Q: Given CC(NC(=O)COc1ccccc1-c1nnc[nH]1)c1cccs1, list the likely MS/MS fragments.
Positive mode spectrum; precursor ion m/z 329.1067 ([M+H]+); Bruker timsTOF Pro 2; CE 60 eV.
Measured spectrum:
- Small [below 5%]: 144.0567 [C8H6N3+]	117.0448	113.0227	91.0414	85.0105 [C4H5S+]
- Medium [5-30%]: 147.0557	135.0559	134.0717 [C7H8N3+]	119.0367	102.0344 [C7H4N+]	92.0496	77.0386 [C6H5+]	67.0543 [C5H7+]
- Large [above 30% of base peak]: 162.0669 [C8H8N3O+]	120.0447 [C7H6NO+]	111.0265 [C6H7S+]
Ion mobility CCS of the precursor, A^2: 182.7
